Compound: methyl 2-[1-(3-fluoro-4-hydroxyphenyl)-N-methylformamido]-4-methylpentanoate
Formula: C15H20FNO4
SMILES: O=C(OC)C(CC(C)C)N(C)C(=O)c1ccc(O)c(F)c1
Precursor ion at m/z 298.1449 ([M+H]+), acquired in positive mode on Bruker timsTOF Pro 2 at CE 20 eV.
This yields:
mz|relative abundance
100.113|18
139.020|100
160.134|59
238.124|10
266.119|2
Collision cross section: 244.4
